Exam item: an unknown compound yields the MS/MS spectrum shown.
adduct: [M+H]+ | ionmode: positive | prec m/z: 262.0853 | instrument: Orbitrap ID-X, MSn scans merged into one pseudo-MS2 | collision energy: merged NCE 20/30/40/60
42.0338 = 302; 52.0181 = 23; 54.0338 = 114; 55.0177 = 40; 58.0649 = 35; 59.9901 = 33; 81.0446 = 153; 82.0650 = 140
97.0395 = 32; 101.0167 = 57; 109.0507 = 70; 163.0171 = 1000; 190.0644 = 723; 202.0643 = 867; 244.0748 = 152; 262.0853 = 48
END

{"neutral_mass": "261.0783", "precursor_ion": "C9H16N3O4S+", "fragments": "244.0748 C9H14N3O3S+; 202.0643 C7H12N3O2S+; 190.0644 C6H12N3O2S+; 81.0446 C4H5N2+; 42.0338 C2H4N+", "formula": "C9H15N3O4S", "groups": "carboxylic acid; sulfonamide; imidazole", "smiles": "CCN(CCC(=O)O)S(=O)(=O)c1cn(C)cn1"}
